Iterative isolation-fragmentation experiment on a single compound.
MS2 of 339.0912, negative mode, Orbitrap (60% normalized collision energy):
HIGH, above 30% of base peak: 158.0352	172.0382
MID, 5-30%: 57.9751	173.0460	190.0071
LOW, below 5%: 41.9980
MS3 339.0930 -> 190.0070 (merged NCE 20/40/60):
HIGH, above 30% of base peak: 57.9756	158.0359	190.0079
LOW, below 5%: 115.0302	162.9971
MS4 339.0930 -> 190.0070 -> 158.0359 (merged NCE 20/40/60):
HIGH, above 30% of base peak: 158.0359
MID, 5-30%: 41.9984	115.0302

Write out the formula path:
C17H15N4O2S- -(C9H11NO)-> C8H4N3OS- -(S)-> C8H4N3O-
ADDUCT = [M-H]-
FORMULA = C17H16N4O2S
SMILES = CCc1ccc(C(=O)NC(=S)Nc2ccc3[nH]c(=O)[nH]c3c2)cc1
